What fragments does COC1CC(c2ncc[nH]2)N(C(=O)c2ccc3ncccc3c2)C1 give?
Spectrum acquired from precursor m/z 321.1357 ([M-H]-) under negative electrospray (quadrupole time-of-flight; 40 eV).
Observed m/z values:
SMALL, <5% | 93.0467 [C5H5N2-],117.0522,132.0541,133.0639,234.1020,290.1105
MEDIUM, 5-30% | 117.0446 [C7H5N2-],128.0512 [C9H6N-],171.0557 [C10H7N2O-]
LARGE, >30% | 105.0457 [C6H5N2-],153.0462 [C10H5N2-]
CCS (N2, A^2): 176.6
